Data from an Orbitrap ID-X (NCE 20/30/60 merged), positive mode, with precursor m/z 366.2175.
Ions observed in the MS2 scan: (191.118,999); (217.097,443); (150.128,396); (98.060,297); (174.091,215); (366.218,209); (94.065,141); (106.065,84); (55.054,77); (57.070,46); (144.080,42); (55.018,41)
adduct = [M+H]+
neutral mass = 365.2103
precursor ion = C22H28N3O2+
fragments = 217.097 C12H13N2O2+, 191.118 C11H15N2O+, 174.091 C11H12NO+, 150.128 C10H16N+, 106.065 C7H8N+, 98.060 C5H8NO+, 94.065 C6H8N+, 55.054 C4H7+
formula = C22H27N3O2
groups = lactam; urea; benzene ring
smiles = CC(C)(C)c1ccc(NC(=O)NCC2CC(=O)N(c3ccccc3)C2)cc1
